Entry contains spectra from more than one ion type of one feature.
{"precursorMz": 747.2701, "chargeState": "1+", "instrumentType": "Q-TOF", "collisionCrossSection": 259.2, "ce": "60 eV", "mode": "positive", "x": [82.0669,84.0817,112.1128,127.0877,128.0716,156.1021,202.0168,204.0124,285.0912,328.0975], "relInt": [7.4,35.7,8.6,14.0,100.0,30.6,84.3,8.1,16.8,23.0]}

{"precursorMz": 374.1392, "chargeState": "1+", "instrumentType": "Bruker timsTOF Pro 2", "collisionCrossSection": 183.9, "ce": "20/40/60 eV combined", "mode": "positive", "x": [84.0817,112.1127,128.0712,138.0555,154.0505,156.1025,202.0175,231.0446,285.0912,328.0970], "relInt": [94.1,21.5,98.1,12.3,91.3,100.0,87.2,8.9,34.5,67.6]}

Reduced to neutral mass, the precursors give 373.1314 from 747.2701 as [2M+H]+, 373.1319 from 374.1392 as [M+H]+.
- Molecular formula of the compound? C15H23N3O6S
- Interpreted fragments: from the [M+H]+ precursor, 328.0970 C13H18N3O5S+; 202.0175 C7H8NO4S+; 156.1025 C8H14NO2+; 128.0712 C6H10NO2+; 84.0817 C5H10N+
- Compound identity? ethyl 4-[5-(methoxycarbonyl)-1-methyl-1H-pyrrole-3-sulfonamido]piperidine-1-carboxylate
- Give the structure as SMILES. CCOC(=O)N1CCC(NS(=O)(=O)c2cc(C(=O)OC)n(C)c2)CC1
